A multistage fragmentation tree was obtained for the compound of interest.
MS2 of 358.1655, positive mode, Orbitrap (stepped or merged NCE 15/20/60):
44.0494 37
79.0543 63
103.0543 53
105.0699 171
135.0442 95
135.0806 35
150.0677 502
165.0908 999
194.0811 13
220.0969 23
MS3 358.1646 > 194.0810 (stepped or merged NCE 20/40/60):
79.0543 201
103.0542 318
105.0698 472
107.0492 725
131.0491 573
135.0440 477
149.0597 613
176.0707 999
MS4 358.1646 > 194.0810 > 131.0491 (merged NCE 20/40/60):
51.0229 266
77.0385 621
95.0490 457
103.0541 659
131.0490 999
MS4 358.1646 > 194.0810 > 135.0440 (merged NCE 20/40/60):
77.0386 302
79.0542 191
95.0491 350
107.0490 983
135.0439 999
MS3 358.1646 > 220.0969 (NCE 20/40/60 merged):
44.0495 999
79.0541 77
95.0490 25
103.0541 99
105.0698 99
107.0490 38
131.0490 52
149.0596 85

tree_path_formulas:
C20H24NO5+ -(C10H12O2)-> C10H12NO3+ -(CH5NO2)-> C9H7O+
C20H24NO5+ -(C10H12O2)-> C10H12NO3+ -(C2H5NO)-> C8H7O2+
C20H24NO5+ -(C8H10O2)-> C12H14NO3+
Ion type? [M+H]+. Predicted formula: C20H23NO5. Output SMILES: COc1ccc(OC)c(C(C)NC(=O)CCc2ccc(C(=O)O)cc2)c1.
